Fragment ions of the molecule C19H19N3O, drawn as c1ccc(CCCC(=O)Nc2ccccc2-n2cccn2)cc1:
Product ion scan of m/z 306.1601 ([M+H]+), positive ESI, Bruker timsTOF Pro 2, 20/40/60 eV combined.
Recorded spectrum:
mz_array <- c(91.055, 92.050, 128.063, 129.070, 133.077, 143.061, 147.081, 160.088)
intensity_array <- c(26, 10, 4, 8, 27, 4, 14, 100)
Collision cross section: 169.2
